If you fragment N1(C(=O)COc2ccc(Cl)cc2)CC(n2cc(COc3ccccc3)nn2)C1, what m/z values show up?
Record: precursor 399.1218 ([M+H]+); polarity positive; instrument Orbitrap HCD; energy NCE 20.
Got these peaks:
strong (>30%): 141.0099 [C7H6ClO+] 399.1211 [C20H20ClN4O3+] 277.0737 220.0522 150.0784 179.0257 131.0489 109.0758 121.0757 122.0835
medium (5-30%): 167.0256 185.0834 94.0649 56.0494 [C3H6N+] 184.0755 108.0679 [C6H8N2+] 80.0492 [C5H6N+] 95.0727 110.0598 224.0471 [C11H11ClNO2+]
